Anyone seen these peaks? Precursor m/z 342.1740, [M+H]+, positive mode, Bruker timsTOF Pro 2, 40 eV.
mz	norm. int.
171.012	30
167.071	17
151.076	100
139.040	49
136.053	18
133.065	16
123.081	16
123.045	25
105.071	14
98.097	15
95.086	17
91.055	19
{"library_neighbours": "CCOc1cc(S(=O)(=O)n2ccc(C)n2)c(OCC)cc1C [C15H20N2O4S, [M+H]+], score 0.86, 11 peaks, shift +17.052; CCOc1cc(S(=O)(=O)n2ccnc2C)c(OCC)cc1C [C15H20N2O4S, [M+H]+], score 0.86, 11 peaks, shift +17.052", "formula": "C17H27NO4S", "smiles": "CCOc1cc(S(=O)(=O)N2CCC(C)CC2)c(OCC)cc1C"}
